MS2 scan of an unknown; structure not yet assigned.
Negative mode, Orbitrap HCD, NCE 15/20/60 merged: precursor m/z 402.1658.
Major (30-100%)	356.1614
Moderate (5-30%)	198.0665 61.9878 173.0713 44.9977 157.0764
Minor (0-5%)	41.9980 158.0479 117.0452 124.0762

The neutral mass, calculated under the [M+HCOO]- assumption, is 402.1658 - 44.9982 = 357.1676 Da.
Accurate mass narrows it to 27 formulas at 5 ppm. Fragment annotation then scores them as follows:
C20H24FN3S +0.3 ppm, 31%
C19H23N3O4 -3.5 ppm, 37%
C15H19N9O2 +4.0 ppm, 37%
Fragment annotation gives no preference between C19H23N3O4 and C15H19N9O2; C19H23N3O4 is the formula (-3.5 ppm, RDBE 10).
Proposed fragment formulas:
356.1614 C19H22N3O4-, loss of formic acid from the adduct (CH2O2)
198.0665 C11H8N3O-, loss of C9H16O5
173.0713 C10H9N2O-, loss of C10H15NO5
158.0479 C9H6N2O-, loss of C11H18NO5
157.0764 C10H9N2-, loss of C10H15NO6
44.9977 CHO2-, loss of C19H23N3O4
41.9980 CNO-, loss of C19H24N2O5; cyanate
Matched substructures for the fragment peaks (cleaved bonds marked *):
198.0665 *NC(=O)c1cn(C)nc1-c1ccccc1*
157.0764 *c1ccccc1-c1nn(C)cc1*
Hence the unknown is COc1ccccc1-c1nn(C)cc1C(=O)NC1CCC(C(=O)O)CC1, corresponding to C19H23N3O4.
